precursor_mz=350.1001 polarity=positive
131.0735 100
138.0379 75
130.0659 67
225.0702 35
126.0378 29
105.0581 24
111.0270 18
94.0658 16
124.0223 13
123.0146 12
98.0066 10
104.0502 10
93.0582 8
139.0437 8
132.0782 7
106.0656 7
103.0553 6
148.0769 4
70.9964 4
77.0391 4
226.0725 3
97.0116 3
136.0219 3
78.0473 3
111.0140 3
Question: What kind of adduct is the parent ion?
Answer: [M+H]+
Question: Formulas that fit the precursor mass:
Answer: C16H19N3O2S2 (+2.7 ppm), C11H25FNO4PS2 (-5.3 ppm), C10H22Cl2FN5OS (+6.3 ppm), C9H22ClFN5O2PS (+6.8 ppm); 95 CHNOPSFCl formulas within 10 ppm
Question: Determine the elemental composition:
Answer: C16H19N3O2S2
Question: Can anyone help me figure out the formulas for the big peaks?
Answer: 225.0702 C10H13N2O2S+, 138.0379 C7H8NS+, 131.0735 C9H9N+, 130.0659 C9H8N+, 126.0378 C6H8NS+, 124.0223 C6H6NS+, 123.0146 C6H5NS+, 111.0270 C6H7S+
Question: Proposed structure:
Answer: C1CC1c1ncc(CN2CCc3cc(S(=O)(=O)NC)ccc32)s1
Question: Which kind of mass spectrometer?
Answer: Bruker timsTOF Pro 2
Question: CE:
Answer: 60 eV
Question: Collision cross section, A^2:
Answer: 187.8
